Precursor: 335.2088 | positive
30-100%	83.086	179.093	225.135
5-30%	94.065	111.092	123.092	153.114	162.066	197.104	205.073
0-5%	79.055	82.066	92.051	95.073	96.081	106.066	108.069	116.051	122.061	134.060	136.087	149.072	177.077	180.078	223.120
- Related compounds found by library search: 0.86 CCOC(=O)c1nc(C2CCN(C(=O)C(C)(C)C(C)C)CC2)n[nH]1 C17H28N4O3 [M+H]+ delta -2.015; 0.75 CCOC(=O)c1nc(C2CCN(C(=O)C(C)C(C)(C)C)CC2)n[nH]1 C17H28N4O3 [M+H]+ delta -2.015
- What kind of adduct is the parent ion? [M+H]+
- Determine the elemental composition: C17H26N4O3
- Precursor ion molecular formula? C17H27N4O3+
- Which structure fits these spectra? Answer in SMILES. C=CC(C)(CC)C(=O)N1CCC(c2nc(C(=O)OCC)n[nH]2)CC1
- Instrument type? Bruker timsTOF Pro 2
- Energy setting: 40 eV
- Collision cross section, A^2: 180.7
